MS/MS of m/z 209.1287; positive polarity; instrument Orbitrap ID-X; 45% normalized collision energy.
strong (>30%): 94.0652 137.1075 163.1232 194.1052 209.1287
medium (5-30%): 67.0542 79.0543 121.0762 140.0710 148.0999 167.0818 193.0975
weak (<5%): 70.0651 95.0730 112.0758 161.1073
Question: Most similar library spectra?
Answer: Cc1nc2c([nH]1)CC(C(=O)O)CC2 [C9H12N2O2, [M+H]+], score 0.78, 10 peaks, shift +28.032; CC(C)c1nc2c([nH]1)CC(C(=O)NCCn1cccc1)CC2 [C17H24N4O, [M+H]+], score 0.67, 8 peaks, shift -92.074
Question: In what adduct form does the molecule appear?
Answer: [M+H]+
Question: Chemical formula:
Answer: C11H16N2O2
Question: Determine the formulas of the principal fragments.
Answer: 194.1052 C10H14N2O2+, 193.0975 C10H13N2O2+, 167.0818 C8H11N2O2+, 163.1232 C10H15N2+, 137.1075 C8H13N2+, 121.0762 C7H9N2+, 94.0652 C6H8N+, 67.0542 C5H7+
Question: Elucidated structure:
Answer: c1(C(C)C)nc2c([nH]1)CC(C(=O)O)CC2
